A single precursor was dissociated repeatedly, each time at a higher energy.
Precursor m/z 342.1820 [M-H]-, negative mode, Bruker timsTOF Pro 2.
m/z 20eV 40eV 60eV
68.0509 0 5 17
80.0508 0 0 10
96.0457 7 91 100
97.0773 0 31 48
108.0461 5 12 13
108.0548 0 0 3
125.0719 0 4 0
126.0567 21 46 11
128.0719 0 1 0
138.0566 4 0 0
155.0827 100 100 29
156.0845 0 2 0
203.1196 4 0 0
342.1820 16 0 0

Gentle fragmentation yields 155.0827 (C7H11N2O2-) as the main ion, while stronger fragmentation makes 96.0457 (C5H6NO-) the main ion.
FRAGMENTS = 155.0827 C7H11N2O2-, 126.0567 C6H8NO2-, 108.0461 C6H6NO-, 97.0773 C5H9N2-, 96.0457 C5H6NO-, 80.0508 C5H6N-, 68.0509 C4H6N-
FORMULA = C19H25N3O3
SMILES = O=C1COC2(CCN(C(=O)NCC3CC(c4ccccc4)C3)CC2)N1
